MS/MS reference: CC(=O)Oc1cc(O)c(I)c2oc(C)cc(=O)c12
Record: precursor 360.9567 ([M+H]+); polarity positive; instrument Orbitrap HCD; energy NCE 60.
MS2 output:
135.044	3
136.052	3
146.036	5	C9H6O2+
163.039	5	C9H7O3+
164.047	100	C9H8O3+
178.026	3
192.042	13	C10H8O4+
207.029	3
318.946	12	C10H8IO4+
